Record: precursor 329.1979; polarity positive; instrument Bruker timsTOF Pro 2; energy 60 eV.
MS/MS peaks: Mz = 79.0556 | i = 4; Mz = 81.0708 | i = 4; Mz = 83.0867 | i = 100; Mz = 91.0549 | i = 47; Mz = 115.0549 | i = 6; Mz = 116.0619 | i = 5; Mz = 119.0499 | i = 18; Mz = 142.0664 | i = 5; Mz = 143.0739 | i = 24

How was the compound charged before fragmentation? [M+H]+
What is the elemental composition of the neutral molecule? C18H24N4O2
Formula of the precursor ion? C18H25N4O2+
Peak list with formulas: 91.0549 C7H7+; 83.0867 C6H11+; 81.0708 C6H9+
Structure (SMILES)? C(=O)(NCc1noc(-c2ccccc2C)n1)N(C)CC1CCCC1
